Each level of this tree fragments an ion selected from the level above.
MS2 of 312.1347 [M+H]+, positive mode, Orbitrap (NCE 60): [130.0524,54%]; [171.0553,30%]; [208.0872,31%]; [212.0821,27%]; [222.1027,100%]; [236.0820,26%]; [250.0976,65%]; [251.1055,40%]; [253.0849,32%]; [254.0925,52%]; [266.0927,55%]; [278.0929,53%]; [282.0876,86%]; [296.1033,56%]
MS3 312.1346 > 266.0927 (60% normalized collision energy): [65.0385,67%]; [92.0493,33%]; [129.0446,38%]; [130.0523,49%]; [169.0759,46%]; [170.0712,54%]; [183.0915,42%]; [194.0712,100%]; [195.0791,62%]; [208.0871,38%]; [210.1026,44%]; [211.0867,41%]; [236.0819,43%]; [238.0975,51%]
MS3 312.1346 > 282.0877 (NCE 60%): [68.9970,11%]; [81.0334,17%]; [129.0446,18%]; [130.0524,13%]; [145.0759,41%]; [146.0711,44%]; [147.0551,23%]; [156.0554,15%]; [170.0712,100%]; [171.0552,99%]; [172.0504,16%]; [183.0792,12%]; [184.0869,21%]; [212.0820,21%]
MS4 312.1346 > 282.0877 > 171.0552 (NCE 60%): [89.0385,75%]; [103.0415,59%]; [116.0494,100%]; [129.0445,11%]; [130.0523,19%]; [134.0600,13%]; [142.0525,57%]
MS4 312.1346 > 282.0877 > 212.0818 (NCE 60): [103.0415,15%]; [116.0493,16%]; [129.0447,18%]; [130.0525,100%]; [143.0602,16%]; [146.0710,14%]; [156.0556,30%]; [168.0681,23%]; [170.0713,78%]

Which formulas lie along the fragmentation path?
C17H18N3O3+ -(C2H6O)-> C15H12N3O2+
C17H18N3O3+ -(C2H6)-> C15H12N3O3+
FORMULA	C17H17N3O3
SMILES	COc1cc(Nc2ncnc3ccccc23)cc(OC)c1OC
